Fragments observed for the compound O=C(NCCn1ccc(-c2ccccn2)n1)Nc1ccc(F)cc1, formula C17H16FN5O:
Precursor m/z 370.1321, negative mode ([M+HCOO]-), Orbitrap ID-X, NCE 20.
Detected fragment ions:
324.1256,100(C17H15FN5O-) 110.0405,95(C6H5FN-) 144.0560,46 179.0617,37 44.9977,12 41.9980,5(CNO-)
